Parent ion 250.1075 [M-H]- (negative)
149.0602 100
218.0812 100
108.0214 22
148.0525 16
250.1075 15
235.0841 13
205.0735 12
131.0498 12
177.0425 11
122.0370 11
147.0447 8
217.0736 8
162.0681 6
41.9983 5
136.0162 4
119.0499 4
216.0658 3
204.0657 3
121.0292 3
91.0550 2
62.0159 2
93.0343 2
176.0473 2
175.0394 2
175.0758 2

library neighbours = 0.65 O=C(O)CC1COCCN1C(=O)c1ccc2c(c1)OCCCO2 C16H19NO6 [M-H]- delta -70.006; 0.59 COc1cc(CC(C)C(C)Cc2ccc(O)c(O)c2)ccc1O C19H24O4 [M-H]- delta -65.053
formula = C13H17NO4
smiles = C=CCc1cc(OC)c(O)c(C(=O)NCCO)c1
name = Alibendol
instrument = Orbitrap ID-X, MSn scans merged into one pseudo-MS2
collision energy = NCE 20/30/40/60 merged
